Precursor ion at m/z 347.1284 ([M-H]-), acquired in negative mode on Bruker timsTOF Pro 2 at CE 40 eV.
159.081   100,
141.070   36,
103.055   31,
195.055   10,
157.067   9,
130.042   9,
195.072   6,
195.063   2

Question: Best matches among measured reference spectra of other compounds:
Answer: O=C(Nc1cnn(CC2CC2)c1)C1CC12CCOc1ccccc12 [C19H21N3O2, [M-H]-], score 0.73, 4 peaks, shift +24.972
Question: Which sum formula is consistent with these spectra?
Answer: C17H21ClN4O2
Question: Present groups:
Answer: amide, benzene ring, aryl chloride
Question: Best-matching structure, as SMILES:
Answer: CC(C)n1ncnc1NC(=O)C1(c2ccccc2Cl)CCOCC1
